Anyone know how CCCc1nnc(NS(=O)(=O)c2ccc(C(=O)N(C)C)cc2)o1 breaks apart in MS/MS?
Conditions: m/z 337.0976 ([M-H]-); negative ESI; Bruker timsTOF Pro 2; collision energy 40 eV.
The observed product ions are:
148.0773|33 [C9H10NO-]
164.0720|18
188.0834|10
212.0395|13 [C9H10NO3S-]
252.0451|100 [C10H10N3O3S-]
Ion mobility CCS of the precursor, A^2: 184.0
